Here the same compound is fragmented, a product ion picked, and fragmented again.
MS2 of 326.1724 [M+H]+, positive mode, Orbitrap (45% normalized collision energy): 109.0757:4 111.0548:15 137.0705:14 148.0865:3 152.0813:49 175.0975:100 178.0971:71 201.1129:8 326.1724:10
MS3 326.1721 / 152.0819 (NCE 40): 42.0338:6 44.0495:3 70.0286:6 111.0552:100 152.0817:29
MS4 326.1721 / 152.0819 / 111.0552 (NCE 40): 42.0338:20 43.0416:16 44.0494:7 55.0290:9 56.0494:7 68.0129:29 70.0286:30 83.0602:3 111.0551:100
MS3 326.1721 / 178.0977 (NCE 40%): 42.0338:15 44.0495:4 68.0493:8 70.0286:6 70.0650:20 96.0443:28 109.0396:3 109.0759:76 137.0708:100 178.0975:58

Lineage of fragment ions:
C16H20N7O+, minus C9H10N4 gives C7H10N3O+, minus C2H3N gives C5H7N2O+
C16H20N7O+, minus C7H8N4 gives C9H12N3O+
{"formula": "C16H19N7O", "smiles": "COc1cc(N2CCN(c3ncnc4cc(C)[nH]c34)CC2)ncn1"}
